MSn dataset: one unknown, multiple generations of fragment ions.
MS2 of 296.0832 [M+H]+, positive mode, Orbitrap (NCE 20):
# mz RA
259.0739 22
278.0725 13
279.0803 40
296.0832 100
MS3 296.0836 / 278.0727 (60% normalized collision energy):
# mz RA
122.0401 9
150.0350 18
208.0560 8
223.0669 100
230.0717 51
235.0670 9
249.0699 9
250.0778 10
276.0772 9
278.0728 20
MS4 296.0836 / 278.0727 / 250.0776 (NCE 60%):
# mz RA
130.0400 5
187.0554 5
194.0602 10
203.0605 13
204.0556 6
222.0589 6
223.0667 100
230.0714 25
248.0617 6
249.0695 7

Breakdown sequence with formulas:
C16H11FN3O2+, minus H2O gives C16H9FN3O+, minus CO gives C15H9FN3+
{"formula": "C16H10FN3O2", "smiles": "c1ccc2[nH]c(-c3c(O)[nH]c4ccc(F)cc34)c(N=O)c2c1", "name": "5'-fluoroindirubinoxime"}
